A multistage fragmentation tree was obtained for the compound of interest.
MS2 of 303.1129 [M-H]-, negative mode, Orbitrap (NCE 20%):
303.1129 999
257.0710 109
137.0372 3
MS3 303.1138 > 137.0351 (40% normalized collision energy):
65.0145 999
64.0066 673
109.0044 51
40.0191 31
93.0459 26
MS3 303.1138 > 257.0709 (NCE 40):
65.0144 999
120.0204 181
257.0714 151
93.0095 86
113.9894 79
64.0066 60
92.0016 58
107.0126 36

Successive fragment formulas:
C11H19N4O4S- -(C5H14N2O2S)-> C6H5N2O2-
C11H19N4O4S- -(C2H6O)-> C9H13N4O3S-
Formula: C11H20N4O4S
Smiles: CCOC(=O)c1cn[nH]c1S(=O)(=O)NCCN(C)CC
